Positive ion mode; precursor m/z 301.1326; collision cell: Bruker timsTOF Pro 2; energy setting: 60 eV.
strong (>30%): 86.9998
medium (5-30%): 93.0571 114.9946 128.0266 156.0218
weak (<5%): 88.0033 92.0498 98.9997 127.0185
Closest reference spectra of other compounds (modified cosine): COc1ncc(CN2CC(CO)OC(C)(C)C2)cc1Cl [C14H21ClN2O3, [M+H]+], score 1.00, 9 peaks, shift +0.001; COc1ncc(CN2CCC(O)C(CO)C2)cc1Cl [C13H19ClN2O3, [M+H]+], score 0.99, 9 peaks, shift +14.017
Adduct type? [M+H]+
Neutral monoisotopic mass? 300.1241
Formulas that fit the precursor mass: C15H16F4N2 (+1.2 ppm), C14H21ClN2O3 (+4.2 ppm), C12H23ClF2N2S (+4.9 ppm); 35 CHNOPSFCl formulas within 10 ppm
Which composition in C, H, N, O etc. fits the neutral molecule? C14H21ClN2O3
What's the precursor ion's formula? C14H22ClN2O3+
Molecular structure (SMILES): n1cc(CN2CCCC(CO)(OC)C2)cc(Cl)c1OC
